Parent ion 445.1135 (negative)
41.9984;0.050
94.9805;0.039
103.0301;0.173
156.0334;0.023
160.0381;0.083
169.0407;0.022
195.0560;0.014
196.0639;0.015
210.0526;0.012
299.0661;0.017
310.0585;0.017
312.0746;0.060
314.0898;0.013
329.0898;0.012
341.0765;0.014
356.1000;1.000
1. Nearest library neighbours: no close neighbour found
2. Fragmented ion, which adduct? [M+HCOO]-
3. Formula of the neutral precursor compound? C20H15F3N4O2
4. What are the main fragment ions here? 356.1000 C19H13F3N3O-; 160.0381 C7H5F3N-; 103.0301 C6H3N2-
5. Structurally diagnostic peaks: 41.9984 = cyanate
6. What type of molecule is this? Trifluoromethylbenzenes
7. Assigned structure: c1(C(F)(F)F)cccc(N2C(=O)NC(c3ccc(C#N)nc3)C(C(C)=O)=C2C)c1
8. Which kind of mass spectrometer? Orbitrap ID-X, MSn scans merged into one pseudo-MS2
9. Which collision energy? NCE 15/20/40/60 merged
